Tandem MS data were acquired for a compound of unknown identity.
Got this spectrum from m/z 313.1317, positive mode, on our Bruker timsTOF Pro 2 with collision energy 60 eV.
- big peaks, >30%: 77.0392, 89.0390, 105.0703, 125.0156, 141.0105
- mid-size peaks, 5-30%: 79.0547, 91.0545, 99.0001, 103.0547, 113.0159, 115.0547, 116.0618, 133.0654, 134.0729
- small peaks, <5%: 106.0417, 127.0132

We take [M+H]+, so the intact neutral weighs 313.1317 - 1.0073 = 312.1244 Da.
Accurate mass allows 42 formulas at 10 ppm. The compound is C15H21ClN2O3 (+1.1 ppm, 6 rings plus double bonds).
Proposed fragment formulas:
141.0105 C7H6ClO+, loss of C8H16N2O2
125.0156 C7H6Cl+, loss of C8H16N2O3; chlorobenzyl
115.0547 C9H7+, loss of C6H15ClN2O3
113.0159 C6H6Cl+, loss of C9H16N2O3
105.0703 C8H9+, loss of C7H13ClN2O3
99.0001 C5H4Cl+, loss of C10H18N2O3
91.0545 C7H7+, loss of C8H15ClN2O3; benzyl/tropylium
89.0390 C7H5+, loss of C8H17ClN2O3
77.0392 C6H5+, loss of C9H17ClN2O3; phenyl
What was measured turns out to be CCOc1cccc(Cl)c1CN1CCOC(C(=O)NC)C1, i.e. C15H21ClN2O3.
